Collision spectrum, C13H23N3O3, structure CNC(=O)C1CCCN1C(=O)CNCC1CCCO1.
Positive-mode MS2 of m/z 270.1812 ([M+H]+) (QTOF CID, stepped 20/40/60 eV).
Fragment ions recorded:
270.181	36	C13H24N3O3+
239.139	5	C12H19N2O3+
211.144	7	C11H19N2O2+
169.097	4	C8H13N2O2+
129.103	100	C6H13N2O+
114.092	50	C6H12NO+
96.081	3	C6H10N+
85.065	3	C5H9O+
83.050	3	C5H7O+
70.066	47	C4H8N+
